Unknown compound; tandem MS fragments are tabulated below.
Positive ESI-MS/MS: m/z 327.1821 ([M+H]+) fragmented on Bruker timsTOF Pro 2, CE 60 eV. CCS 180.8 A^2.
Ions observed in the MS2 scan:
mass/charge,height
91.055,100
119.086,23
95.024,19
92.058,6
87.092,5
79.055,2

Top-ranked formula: C18H22N4O2
Structure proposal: CC(C)(C(=O)N1CCN(C(=O)c2cn[nH]c2)CC1)c1ccccc1
